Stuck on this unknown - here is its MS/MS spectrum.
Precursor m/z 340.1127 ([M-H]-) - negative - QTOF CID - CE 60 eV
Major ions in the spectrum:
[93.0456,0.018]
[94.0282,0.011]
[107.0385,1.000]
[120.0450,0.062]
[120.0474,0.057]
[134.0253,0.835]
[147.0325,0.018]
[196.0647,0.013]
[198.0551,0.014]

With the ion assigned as [M-H]-, the free molecule has mass 340.1127 + 1.0073 = 341.1200.
Taking C18H19N3O2S from the 61 candidates at 10 ppm (+0.5 ppm error, RDBE 11).
Working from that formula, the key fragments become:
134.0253 C7H4NO2-, loss of C11H14N2S
120.0474 C4H10NOS-, loss of C14H8N2O
120.0450 C7H6NO-, loss of C11H12N2OS
107.0385 C6H5NO-, loss of C12H13N2OS
Identified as N-[3-({imidazo[1,2-a]pyridin-2-yl}methoxy)phenyl]-2-(methylsulfanyl)propanamide (C18H19N3O2S); SMILES: CSC(C)C(=O)Nc1cccc(OCc2cn3ccccc3n2)c1
